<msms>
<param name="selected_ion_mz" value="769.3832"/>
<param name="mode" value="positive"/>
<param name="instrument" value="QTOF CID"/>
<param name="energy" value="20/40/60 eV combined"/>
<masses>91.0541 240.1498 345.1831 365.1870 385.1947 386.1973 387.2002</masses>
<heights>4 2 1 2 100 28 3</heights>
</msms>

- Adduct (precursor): [2M+H]+
- What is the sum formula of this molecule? C20H22F2N6
- Key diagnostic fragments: 91.0541 = benzyl/tropylium
- Elucidated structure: FC(F)c1nnc2ccc(N3CC4CCN(Cc5ccccc5)CC4C3)nn12
